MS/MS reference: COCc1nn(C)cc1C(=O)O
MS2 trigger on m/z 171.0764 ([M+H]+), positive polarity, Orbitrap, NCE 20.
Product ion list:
abundant, above 30% of base peak: 95.060; 171.076
less abundant, 5-30%: 45.033; 139.050
